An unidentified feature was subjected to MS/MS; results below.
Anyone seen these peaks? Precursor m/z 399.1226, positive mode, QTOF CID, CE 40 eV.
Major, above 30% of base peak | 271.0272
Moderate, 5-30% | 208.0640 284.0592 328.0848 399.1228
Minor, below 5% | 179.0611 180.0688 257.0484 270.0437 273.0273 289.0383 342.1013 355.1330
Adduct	[M+H]+
Neutral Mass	398.1146
Precursor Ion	C20H20ClN4O3+
Fragments	355.1330 C19H20ClN4O+, 342.1013 C18H17ClN3O2+, 328.0848 C17H15ClN3O2+, 284.0592 C15H11ClN3O+, 271.0272 C14H8ClN2O2+
Formula	C20H19ClN4O3
Rdbe	13
Groups	amide, lactam, benzene ring, furan, pyrazole, aryl chloride
Smiles	CN1CCCN(C(=O)c2cc(-c3ccco3)n(-c3ccc(Cl)cc3)n2)CC1=O
